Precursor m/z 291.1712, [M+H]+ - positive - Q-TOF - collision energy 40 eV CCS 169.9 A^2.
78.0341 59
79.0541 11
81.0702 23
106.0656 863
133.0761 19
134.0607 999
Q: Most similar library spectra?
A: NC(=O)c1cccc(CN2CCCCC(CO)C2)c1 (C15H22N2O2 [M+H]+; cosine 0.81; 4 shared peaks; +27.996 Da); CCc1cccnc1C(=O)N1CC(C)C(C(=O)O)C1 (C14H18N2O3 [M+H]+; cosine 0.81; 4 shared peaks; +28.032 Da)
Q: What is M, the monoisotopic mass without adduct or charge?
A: 290.1630
Q: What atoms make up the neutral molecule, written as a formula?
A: C16H22N2O3
Q: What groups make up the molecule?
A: ester, amide, methoxy, pyridine
Q: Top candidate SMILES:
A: COC(=O)C1(NC(=O)CCc2ccccn2)CCCCC1
